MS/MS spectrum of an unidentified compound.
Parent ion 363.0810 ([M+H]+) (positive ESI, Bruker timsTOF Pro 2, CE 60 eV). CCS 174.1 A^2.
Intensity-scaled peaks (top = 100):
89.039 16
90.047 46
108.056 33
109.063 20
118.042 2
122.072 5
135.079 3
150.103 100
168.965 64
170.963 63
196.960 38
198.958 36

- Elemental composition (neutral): C16H19BrN4O
- Structure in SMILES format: Cc1cccc(Br)c1C(=O)NCCc1nnc2n1CCCC2
